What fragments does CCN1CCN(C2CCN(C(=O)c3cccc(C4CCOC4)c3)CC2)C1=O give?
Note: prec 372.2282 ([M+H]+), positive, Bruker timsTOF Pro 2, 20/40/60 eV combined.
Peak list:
91.0550(16) | 115.0549(2) | 119.0497(19) | 128.0626(3) | 129.0698(2) | 147.0811(5) | 175.0759(100) | 258.1497(5) | 372.2293(51)
